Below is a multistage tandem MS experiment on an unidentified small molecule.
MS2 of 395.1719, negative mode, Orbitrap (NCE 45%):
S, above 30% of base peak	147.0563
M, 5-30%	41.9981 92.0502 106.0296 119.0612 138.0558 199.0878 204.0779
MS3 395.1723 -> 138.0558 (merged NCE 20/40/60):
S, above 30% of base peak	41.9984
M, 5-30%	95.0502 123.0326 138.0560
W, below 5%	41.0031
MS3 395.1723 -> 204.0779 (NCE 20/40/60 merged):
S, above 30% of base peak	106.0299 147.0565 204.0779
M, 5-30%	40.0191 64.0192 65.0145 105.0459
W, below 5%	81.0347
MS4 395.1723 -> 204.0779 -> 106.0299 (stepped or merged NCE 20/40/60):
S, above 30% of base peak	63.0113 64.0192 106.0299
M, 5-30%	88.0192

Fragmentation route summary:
C21H23N4O4- -(C14H15N3O2)-> C7H8NO2-
C21H23N4O4- -(C11H13NO2)-> C10H10N3O2- -(C4H6N2O)-> C6H4NO-
Q: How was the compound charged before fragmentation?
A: [M-H]-
Q: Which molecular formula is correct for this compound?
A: C21H24N4O4
Q: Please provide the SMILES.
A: Cc1ccc(-c2cc(C(=O)N(C)C3CCN(C(=O)c4cc(C)oc4C)C3)[nH]n2)o1
Q: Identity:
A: N-[1-(2,5-dimethylfuran-3-carbonyl)pyrrolidin-3-yl]-N-methyl-3-(5-methylfuran-2-yl)-1H-pyrazole-5-carboxamide
